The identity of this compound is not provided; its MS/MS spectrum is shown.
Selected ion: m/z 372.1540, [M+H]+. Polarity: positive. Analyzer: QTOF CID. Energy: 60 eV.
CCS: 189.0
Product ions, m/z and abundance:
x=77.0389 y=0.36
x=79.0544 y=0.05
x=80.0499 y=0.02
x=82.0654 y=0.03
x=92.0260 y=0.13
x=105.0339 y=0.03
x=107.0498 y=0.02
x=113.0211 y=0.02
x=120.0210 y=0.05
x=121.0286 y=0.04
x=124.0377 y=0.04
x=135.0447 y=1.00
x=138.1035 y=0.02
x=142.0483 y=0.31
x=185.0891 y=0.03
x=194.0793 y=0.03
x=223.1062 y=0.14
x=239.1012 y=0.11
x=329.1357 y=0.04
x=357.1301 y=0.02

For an [M+H]+ ion, the uncharged species has mass 372.1540 - 1.0073 = 371.1467 Da.
Taking C17H20F3N3O3 from the 79 candidates at 10 ppm (+2.8 ppm error, RDBE 8).
Fragment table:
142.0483 C4H7F3NO+, loss of C13H14N2O2
124.0377 C4H5F3N+, loss of C13H16N2O3
79.0544 C6H7+, loss of C11H14F3N3O3
77.0389 C6H5+, loss of C11H16F3N3O3; phenyl
Annotation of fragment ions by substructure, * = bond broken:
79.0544 *c1ccccc1*
77.0389 *c1ccccc1*
All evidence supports C17H20F3N3O3 with the connectivity COc1ccccc1-c1nc(C2CCN(CC(O)C(F)(F)F)CC2)no1.
